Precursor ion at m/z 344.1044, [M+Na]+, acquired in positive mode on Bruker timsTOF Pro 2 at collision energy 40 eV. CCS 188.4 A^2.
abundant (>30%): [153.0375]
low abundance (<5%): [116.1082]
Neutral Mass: 321.1147
Candidate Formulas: C15H19N3O3S (+1.5 ppm), C13H21FNO5P (+3.2 ppm), C8H19F3N5O3P (-8.0 ppm); 51 CHNOPSFCl formulas within 10 ppm
Formula: C15H19N3O3S
Precursor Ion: C15H19N3NaO3S+
Fragments: 153.0375 C8H9OS+
Groups: amide, thiophene
Smiles: CCc1sc(C(=O)NC2(c3ncon3)CCOCC2)cc1C
